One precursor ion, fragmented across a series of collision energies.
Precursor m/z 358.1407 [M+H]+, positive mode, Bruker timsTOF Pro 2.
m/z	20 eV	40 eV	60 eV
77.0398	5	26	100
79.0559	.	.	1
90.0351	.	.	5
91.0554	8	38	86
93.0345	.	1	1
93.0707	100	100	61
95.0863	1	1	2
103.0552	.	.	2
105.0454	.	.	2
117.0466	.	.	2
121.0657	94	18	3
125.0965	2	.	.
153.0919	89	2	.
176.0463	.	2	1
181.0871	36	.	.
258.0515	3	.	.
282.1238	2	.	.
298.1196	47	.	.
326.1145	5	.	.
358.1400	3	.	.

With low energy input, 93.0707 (C7H9+) is the prominent product ion; with high energy input, 77.0398 (C6H5+) is.
1. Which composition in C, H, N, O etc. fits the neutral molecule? C18H19N3O5
2. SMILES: COC(=O)C1(C(=O)Nc2cccc(-c3noc(=O)[nH]3)c2)CC2(CCC2)C1
